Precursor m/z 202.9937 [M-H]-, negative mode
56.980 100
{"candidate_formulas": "C7H9O3PS (-0.1 ppm), C6H5FN2O3S (+2.4 ppm), C3H10Cl2N4S (+3.2 ppm), C4H7F3N2S2 (+3.4 ppm), C5H7ClF2O4 (+4.3 ppm); 7 CHNOPSFCl formulas within 5 ppm", "formula": "C7H9O3PS", "instrument": "Orbitrap ID-X", "collision_energy": "NCE 60"}
